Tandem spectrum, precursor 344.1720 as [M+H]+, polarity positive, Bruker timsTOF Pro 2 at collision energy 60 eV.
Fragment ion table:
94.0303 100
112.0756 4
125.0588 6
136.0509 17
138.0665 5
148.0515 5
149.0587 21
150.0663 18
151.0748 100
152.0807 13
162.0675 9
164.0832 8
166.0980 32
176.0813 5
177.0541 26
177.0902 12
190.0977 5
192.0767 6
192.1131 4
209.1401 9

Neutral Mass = 343.1644
Precursor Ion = C17H22N5O3+
Fragments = 166.0980 C8H12N3O+, 150.0663 C7H8N3O+, 94.0303 C5H4NO+
Formula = C17H21N5O3
Rdbe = 10
Groups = amide, methoxy, pyridine, piperazine
Smiles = COc1ccc(NC(=O)c2ccc[nH]2)c(N2CCN(C(C)=O)CC2)n1
Name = N-[2-(4-acetylpiperazin-1-yl)-6-methoxypyridin-3-yl]-1H-pyrrole-2-carboxamide
